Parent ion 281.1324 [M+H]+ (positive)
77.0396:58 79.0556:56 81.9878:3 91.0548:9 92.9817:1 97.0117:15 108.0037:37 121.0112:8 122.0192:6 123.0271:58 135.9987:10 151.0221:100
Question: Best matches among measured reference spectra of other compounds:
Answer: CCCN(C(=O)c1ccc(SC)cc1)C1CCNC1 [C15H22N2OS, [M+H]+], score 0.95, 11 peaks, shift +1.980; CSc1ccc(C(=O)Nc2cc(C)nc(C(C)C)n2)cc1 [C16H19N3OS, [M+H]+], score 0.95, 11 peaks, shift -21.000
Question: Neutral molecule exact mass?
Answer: 280.1245
Question: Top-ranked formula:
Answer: C14H20N2O2S
Question: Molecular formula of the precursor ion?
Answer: C14H21N2O2S+
Question: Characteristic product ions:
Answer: 77.0396 = phenyl
Question: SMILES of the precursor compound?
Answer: CSc1ccc(C(=O)NCCC(=O)NC(C)C)cc1
Question: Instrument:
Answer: Bruker timsTOF Pro 2
Question: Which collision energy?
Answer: 60 eV
Question: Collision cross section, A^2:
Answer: 171.9
